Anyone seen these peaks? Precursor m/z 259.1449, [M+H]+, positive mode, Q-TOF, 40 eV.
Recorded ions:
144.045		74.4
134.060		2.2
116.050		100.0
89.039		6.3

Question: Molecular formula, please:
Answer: C15H18N2O2
Question: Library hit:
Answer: 4-(6-methyl-1,4-oxazepane-4-carbonyl)-1H-indole
Question: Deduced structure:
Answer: C1CN(C(=O)c2cccc3[nH]ccc23)CC(C)CO1
